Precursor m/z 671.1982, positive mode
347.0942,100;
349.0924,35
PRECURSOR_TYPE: [2M+Na]+
State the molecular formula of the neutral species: C16H18ClFN2O2
Best-matching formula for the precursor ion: C32H36Cl2F2N4NaO4+
Which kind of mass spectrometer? Bruker timsTOF Pro 2
CE: stepped 20/40/60 eV
Collision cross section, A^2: 237.4
